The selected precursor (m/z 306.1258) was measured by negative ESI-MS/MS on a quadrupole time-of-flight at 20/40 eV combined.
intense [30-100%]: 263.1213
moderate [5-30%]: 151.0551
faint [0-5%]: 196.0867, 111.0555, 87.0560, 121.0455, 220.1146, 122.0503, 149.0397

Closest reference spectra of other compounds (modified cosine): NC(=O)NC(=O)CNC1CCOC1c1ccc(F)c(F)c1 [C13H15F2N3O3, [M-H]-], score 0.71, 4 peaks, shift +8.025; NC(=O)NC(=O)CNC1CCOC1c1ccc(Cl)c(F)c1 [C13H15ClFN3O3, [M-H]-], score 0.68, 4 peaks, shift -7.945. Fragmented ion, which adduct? [M-H]-. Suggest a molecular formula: C15H18FN3O3. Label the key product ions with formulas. 263.1213 C14H16FN2O2-, 111.0555 C5H7N2O-, 87.0560 C3H7N2O-. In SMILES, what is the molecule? Cc1c(C(C)NC(=O)C(C)NC(N)=O)oc2ccc(F)cc12.
